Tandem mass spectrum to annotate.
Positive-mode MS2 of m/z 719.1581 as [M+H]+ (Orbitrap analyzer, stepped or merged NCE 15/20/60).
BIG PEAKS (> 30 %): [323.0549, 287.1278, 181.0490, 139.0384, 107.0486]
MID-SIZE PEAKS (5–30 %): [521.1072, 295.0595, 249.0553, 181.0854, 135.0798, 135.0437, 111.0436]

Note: [M+H]+ assumed; M = 719.1581 - 1.0073 = 718.1508 Da.
For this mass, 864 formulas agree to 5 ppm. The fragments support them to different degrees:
C40H30O11S -0.1 ppm, 100%
C34H29F3O14 -0.2 ppm, 100%
C36H30O16 -3.6 ppm, 100%
Equal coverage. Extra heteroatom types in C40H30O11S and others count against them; C36H30O16 stands (-3.6 ppm, RDBE 22).
Annotated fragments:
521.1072 C27H21O11+, loss of C9H10O5
323.0549 C18H11O6+, loss of C18H20O10
295.0595 C17H11O5+, loss of C19H20O11
181.0854 C10H13O3+, loss of C26H18O13
181.0490 C9H9O4+, loss of C27H22O12
139.0384 C7H7O3+, loss of C29H24O13
135.0437 C8H7O2+, loss of C28H24O14
111.0436 C6H7O2+, loss of C30H24O14
107.0486 C7H7O+, loss of C29H24O15; hydroxybenzyl
Fragments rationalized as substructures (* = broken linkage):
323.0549 *C(=O)C=Cc1ccc(O)c2c1C(C(*)=O)C(c1ccc(O)c(O)c1)O2
139.0384 *OC(*)c1ccc(O)c(O)c1
The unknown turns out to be Salvianolic acid B; its formula is C36H30O16 and its SMILES is O=C(C=Cc1ccc(O)c2c1C(C(=O)OC(Cc1ccc(O)c(O)c1)C(=O)O)C(c1ccc(O)c(O)c1)O2)OC(Cc1ccc(O)c(O)c1)C(=O)O.
NP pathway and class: Shikimates and Phenylpropanoids > Lignans > Neolignans
Which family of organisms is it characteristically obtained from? Lamiaceae
